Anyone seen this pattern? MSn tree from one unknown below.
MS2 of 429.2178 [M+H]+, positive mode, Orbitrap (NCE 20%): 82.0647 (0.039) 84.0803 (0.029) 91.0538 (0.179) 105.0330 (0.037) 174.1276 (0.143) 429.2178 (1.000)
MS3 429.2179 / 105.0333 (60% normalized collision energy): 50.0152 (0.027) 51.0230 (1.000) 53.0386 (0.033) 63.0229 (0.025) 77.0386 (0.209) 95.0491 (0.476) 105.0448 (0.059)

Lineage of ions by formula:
C27H29N2O3+, minus C20H24N2O2 gives C7H5O+
Q: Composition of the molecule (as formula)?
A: C27H28N2O3
Q: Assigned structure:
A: O=C(COc1ccc(C(=O)c2ccccc2)cc1)NC1CCN(Cc2ccccc2)CC1
Q: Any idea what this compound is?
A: AdipoRon
